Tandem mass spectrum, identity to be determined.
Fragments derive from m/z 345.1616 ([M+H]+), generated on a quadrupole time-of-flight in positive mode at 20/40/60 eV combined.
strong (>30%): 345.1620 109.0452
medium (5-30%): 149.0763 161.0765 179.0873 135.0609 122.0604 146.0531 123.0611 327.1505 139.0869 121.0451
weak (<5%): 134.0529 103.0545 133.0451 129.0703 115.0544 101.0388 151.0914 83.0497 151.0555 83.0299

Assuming [M+H]+, subtracting the adduct gives 345.1616 - 1.0073 = 344.1543 Da for the neutral.
Formula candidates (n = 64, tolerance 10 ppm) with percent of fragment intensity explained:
C12H21FN8OS 0.0 ppm, 95%
C16H22F2N2O4 -1.3 ppm, 95%
C19H21FN2O3 +2.0 ppm, 99%
C14H22ClFN6O +4.5 ppm, 99%
C13H22FN6O2P +5.0 ppm, 99%
Result: C19H21FN2O3 (+2.0 ppm, RDBE 10). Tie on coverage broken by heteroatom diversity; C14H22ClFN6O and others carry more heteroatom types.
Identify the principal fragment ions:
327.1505 C19H20FN2O2+, loss of water (H2O)
179.0873 C11H12FO+, loss of C8H10N2O2
161.0765 C11H10F+, loss of C8H12N2O3
149.0763 C10H10F+, loss of C9H12N2O3
146.0531 C10H7F+, loss of C9H15N2O3
135.0609 C9H8F+, loss of C10H14N2O3
123.0611 C8H8F+, loss of C11H14N2O3
122.0604 C7H8NO+, loss of C12H14FNO2
109.0452 C7H6F+, loss of C12H16N2O3; fluorobenzyl
Here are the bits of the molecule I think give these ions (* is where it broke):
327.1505 *CCC(CC*)(C(=O)NCc1cc(OC)ccn1)c1cccc(F)c1
179.0873 *C1(c2cccc(F)c2)CCOCC1
122.0604 *Cc1cc(OC)ccn1
Identified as 4-(3-fluorophenyl)-N-[(4-methoxypyridin-2-yl)methyl]oxane-4-carboxamide (C19H21FN2O3); SMILES: COc1ccnc(CNC(=O)C2(c3cccc(F)c3)CCOCC2)c1
